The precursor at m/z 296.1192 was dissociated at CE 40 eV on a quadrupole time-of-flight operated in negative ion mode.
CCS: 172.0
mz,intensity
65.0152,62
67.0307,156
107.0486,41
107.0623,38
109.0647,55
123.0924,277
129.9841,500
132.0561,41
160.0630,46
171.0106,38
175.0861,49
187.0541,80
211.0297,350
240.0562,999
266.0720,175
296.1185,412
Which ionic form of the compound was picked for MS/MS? [M-H]-. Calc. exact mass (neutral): 297.1259. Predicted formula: C12H19N5O2S. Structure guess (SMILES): c1c(C)nn(C)c1NS(=O)(=O)c1cnn(C(C)(C)C)c1.
